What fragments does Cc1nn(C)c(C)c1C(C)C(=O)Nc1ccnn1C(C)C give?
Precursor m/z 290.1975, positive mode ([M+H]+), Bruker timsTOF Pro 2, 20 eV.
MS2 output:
DOMINANT: 137.108 [C8H13N2+]	248.151 [C12H18N5O+]	290.198 [C15H24N5O+]
INTERMEDIATE: 126.103 [C6H12N3+]	165.103 [C9H13N2O+]
MINOR: 84.056 [C3H6N3+]
CCS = 169.8
